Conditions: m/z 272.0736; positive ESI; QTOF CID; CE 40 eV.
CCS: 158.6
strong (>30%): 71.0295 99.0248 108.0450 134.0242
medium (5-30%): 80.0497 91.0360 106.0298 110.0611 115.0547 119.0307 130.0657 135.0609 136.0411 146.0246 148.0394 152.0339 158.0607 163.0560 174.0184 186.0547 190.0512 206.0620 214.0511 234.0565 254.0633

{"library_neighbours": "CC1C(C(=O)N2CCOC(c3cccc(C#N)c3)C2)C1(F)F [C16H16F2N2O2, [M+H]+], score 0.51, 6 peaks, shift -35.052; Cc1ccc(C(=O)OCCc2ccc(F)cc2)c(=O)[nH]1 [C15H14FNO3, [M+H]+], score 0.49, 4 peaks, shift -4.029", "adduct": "[M+H]+", "candidate_formulas": "C7H17N3O4S2 (+1.0 ppm), C12H11F2NO4 (+2.6 ppm), C10H13F4NOS (+3.4 ppm), C9H19Cl2N3S (-5.0 ppm); 29 CHNOPSFCl formulas within 10 ppm", "formula": "C12H11F2NO4", "rdbe": "7", "groups": "carboxylic acid, amide, phenol, benzene ring", "name": "5-(3,3-difluorocyclobutaneamido)-2-hydroxybenzoic acid", "smiles": "c1(C(=O)O)cc(NC(=O)C2CC(F)(F)C2)ccc1O"}
